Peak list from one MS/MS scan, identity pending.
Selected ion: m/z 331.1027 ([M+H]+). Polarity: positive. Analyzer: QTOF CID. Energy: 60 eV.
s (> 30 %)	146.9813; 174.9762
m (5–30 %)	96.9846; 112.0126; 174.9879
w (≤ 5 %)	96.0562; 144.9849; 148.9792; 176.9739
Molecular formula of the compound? C15H17ClF2N2O2
Give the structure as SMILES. NC(=O)CC1CCCN(C(=O)c2cc(F)c(Cl)cc2F)CC1
